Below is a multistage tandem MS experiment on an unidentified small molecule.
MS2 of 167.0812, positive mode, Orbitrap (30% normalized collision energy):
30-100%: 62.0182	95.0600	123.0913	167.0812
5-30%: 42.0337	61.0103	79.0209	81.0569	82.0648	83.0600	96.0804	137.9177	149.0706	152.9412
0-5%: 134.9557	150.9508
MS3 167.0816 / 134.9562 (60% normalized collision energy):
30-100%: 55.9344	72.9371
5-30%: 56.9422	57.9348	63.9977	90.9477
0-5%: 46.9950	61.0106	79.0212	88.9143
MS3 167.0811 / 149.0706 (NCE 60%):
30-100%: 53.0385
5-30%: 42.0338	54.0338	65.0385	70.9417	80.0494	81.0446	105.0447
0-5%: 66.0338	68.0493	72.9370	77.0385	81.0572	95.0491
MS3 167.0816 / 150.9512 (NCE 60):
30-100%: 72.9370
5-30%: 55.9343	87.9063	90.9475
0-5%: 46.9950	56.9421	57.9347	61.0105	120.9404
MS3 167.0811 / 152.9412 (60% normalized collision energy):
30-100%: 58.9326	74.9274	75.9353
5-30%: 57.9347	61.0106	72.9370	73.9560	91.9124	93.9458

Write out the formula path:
C8H11N2O2+, minus H2O gives C8H9N2O+
adduct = [M+H]+
formula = C8H10N2O2
smiles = Cn1ncc(C(=O)O)c1C1CC1
